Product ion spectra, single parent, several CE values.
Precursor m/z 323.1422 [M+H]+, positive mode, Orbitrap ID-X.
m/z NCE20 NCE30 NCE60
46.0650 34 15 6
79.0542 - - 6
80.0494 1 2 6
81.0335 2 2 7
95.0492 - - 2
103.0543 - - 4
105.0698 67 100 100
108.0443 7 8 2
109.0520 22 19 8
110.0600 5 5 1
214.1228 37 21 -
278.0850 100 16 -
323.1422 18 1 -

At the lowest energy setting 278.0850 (C14H16NO3S+) is the base peak; at the highest, 105.0698 (C8H9+) is.
Chemical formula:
C16H22N2O3S
Candidate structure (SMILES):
CN(C)C(CNS(=O)(=O)CCc1ccccc1)c1ccco1
